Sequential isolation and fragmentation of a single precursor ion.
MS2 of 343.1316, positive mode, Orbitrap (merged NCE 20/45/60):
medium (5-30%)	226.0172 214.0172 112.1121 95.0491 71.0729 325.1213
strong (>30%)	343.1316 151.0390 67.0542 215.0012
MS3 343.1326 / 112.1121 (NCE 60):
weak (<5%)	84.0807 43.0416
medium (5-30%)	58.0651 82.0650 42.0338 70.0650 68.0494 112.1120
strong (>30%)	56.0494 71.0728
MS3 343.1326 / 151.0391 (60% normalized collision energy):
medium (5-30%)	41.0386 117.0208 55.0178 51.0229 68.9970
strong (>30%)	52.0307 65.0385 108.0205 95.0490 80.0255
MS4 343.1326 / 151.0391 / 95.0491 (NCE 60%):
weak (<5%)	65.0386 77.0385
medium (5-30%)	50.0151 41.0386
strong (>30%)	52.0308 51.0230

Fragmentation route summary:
C15H23N2O5S+, minus C8H9NO5S gives C7H14N+
C15H23N2O5S+, minus C7H16N2O2S gives C8H7O3+, minus C2O2 gives C6H7O+
Fragmented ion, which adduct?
[M+H]+
Which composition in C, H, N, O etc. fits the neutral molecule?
C15H22N2O5S
Translate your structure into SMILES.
COc1ccc(C(=O)O)c(S(=O)(=O)NCC2CC(N(C)C)C2)c1
